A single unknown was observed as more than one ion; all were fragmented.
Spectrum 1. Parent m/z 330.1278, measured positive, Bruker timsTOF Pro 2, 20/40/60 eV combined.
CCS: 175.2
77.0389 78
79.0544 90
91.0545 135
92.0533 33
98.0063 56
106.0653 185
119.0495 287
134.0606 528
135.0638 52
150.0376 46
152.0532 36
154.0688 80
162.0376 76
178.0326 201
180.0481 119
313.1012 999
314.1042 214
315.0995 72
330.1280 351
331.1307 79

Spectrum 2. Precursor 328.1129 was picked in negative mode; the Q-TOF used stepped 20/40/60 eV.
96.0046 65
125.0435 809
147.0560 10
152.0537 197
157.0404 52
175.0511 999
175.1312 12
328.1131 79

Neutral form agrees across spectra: 329.1205 from 330.1278 as [M+H]+; 329.1202 from 328.1129 as [M-H]-.
FORMULA	C17H19N3O2S
FRAGMENTS	from the [M-H]- precursor, 175.0511 C9H7N2O2-, 157.0404 C9H5N2O-, 152.0537 C8H10NS-, 96.0046 C5H4S-
SMILES	c1(C(N)=O)cccc(CNC(=O)c2scnc2C2CCCC2)c1
